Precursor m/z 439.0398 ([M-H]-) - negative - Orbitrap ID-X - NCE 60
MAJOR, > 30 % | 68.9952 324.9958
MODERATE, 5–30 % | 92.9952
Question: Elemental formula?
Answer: C16H11ClF6N4O2
Question: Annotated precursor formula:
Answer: C16H10ClF6N4O2-
Question: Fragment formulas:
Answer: 68.9952 CF3-
Question: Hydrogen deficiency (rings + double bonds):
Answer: 10
Question: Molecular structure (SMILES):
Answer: Cn1c2c(c(=O)n(C)c1=O)C(C(F)(F)F)(C(F)(F)F)N=C(c1ccc(Cl)cc1)N2
